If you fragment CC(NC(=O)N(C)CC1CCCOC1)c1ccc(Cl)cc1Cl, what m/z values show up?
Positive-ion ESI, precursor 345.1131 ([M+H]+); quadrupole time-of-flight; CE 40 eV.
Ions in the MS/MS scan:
  81.0697	21
  97.0650	25
  130.1231	100
  137.0158	20
  172.9926	54
  173.1287	9
